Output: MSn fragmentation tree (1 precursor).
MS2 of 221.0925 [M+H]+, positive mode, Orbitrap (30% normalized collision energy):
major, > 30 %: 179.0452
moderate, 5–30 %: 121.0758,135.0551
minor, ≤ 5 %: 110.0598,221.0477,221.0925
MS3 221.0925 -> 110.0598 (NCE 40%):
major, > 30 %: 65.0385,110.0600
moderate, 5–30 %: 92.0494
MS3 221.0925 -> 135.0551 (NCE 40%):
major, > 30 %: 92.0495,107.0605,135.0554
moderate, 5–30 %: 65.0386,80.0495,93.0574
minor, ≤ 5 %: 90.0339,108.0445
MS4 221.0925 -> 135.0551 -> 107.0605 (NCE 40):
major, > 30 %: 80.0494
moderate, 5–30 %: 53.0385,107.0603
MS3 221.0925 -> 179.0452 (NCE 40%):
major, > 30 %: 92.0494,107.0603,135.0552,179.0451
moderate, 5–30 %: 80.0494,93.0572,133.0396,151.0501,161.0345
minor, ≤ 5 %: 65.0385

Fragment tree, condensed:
C11H13N2O3+ -(C4H6O2)-> C7H7N2O+ -(CO)-> C6H7N2+
C11H13N2O3+ -(C3H6)-> C8H7N2O3+
Formula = C11H12N2O3
Smiles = CC(C)n1c(=O)[nH]c2ccc(C(=O)O)cc21
